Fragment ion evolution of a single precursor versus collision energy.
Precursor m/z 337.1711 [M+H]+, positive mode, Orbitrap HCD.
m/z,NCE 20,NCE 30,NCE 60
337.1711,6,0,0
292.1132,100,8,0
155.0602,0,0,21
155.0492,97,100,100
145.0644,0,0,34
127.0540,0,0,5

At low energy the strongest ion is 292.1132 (C19H15FNO+), but at high energy 155.0492 (C11H7O+) outgrows it.
Q: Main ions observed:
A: 292.1132 C19H15FNO+; 155.0492 C11H7O+
Q: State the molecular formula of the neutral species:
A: C21H21FN2O
Q: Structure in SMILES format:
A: CN(C)C(CNC(=O)c1ccc2ccccc2c1)c1ccc(F)cc1
